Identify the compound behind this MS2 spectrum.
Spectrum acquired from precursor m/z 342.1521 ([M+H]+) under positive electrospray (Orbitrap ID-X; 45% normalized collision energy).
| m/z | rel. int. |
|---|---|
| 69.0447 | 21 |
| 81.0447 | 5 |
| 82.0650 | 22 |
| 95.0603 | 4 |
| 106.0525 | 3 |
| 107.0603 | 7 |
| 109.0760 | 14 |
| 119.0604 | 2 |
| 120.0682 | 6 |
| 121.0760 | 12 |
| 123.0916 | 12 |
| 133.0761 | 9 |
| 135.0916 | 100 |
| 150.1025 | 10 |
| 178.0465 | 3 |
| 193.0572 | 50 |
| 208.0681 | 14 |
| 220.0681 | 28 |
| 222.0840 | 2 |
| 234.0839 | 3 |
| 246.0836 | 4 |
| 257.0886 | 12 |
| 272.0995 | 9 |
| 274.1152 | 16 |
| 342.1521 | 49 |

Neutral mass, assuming [M+H]+: 342.1521 - 1.0073 = 341.1448 Da.
Neutral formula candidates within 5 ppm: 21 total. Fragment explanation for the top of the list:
C12H19N7O5 +0.2 ppm, 99%
C18H17F2N5 -1.1 ppm, 100%
C13H23N7S2 -2.4 ppm, 99%
Top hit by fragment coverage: C18H17F2N5 [-1.1 ppm, RDBE 12]
Main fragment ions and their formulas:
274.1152 C15H14F2N3+, loss of C3H4N2
220.0681 C11H8F2N3+, loss of C7H10N2
193.0572 C10H7F2N2+, loss of C8H11N3
135.0916 C8H11N2+, loss of C10H7F2N3
109.0760 C6H9N2+, loss of C12H9F2N3
82.0650 C5H8N+, loss of C13H10F2N4
69.0447 C3H5N2+, loss of C15H13F2N3
Proposed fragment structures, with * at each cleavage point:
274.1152 *C1CCN(c2ccc(-c3c(F)cccc3F)nn2)CC1
193.0572 *c1ccc(-c2c(F)cccc2F)nn1
135.0916 *CCC(CC*)c1ncc[nH]1
82.0650 *C1CCN(*)CC1
Solution: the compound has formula C18H17F2N5 and SMILES c1cc(N2CCC(c3ncc[nH]3)CC2)nnc1-c1c(F)cccc1F.
